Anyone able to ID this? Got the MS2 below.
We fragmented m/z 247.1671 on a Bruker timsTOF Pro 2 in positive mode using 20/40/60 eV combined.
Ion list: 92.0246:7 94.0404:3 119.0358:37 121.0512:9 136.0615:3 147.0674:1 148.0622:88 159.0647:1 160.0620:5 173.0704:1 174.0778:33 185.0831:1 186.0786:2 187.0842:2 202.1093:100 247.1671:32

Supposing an [M+H]+ ion, M works out to 247.1671 - 1.0073 = 246.1598 Da.
At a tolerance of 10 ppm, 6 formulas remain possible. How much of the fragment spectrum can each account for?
C14H21F3 +1.2 ppm, 0%
C12H18N6 +2.1 ppm, 96%
C11H23ClN4 -5.3 ppm, 0%
C11H22N2O4 +7.6 ppm, 1%
C16H22O2 -8.8 ppm, 0%
Result: C12H18N6 explains the most MS/MS signal at +2.1 ppm, RDBE 7.
The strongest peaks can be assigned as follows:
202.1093 C10H12N5+, loss of dimethylamine or ethylamine (C2H7N)
174.0778 C8H8N5+, loss of C4H11N
160.0620 C7H6N5+, loss of C5H13N
148.0622 C6H6N5+, loss of C6H13N
136.0615 C5H6N5+, loss of C7H13N; protonated adenine
121.0512 C5H5N4+, loss of C7H14N2
119.0358 C5H3N4+, loss of C7H16N2
Bond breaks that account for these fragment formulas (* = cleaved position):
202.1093 *C1CCN(c2[nH]cnc3ncnc2-3)CC1
136.0615 *N(*)c1[nH]cnc2ncnc1-2
121.0512 *c1[nH]cnc2ncnc1-2
119.0358 *c1[nH]cnc2ncnc1-2
We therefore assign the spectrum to CCNC1CCN(c2[nH]cnc3ncnc2-3)CC1, a compound of formula C12H18N6.
